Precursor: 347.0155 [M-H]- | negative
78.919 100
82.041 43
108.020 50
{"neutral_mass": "348.0222", "formula": "C14H13BrN4O2", "fragments": "108.020 C4H2N3O-; 82.041 C3H4N3-; 78.919 Br-", "smiles": "O=C(Nc1cc[nH]n1)C1CCN(c2ccccc2Br)C1=O", "name": "1-(2-bromophenyl)-2-oxo-N-(1H-pyrazol-3-yl)pyrrolidine-3-carboxamide", "instrument": "Bruker timsTOF Pro 2", "collision_energy": "60 eV", "ccs": "171.3"}
